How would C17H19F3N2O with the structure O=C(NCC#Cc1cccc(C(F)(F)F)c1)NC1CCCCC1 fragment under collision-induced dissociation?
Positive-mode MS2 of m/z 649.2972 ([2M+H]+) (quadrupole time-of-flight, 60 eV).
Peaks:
# low (≤ 5 %)
125.107
# mid (5–30 %)
73.040	83.086
# high (> 30 %)
200.069	201.053	243.074	325.152
CCS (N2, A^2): 255.9
